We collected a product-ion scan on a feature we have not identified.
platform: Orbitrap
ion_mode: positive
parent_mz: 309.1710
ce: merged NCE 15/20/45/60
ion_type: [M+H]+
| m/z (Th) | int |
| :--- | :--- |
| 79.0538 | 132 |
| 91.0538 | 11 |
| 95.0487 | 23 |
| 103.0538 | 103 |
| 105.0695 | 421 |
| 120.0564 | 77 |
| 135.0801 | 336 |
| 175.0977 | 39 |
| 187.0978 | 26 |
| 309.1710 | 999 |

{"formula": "C18H20N4O", "smiles": "COc1cccc(CCNc2nccn3nc(C4CC4)cc23)c1", "name": "2-cyclopropyl-N-[2-(3-methoxyphenyl)ethyl]pyrazolo[1,5-a]pyrazin-4-amine"}
